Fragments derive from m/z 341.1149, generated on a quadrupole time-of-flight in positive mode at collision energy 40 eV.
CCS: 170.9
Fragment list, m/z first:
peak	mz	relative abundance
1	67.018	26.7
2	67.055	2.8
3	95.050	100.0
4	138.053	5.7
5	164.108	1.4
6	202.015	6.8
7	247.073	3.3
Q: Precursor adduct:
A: [M+H]+
Q: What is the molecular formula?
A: C13H19F3N2O3S
Q: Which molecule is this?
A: (3S,4S)-1-(2-cyclobutylideneacetyl)-N,N-dimethyl-4-(trifluoromethyl)pyrrolidine-3-sulfonamide
Q: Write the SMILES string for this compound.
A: CN(C)S(=O)(=O)C1CN(C(=O)C=C2CCC2)CC1C(F)(F)F
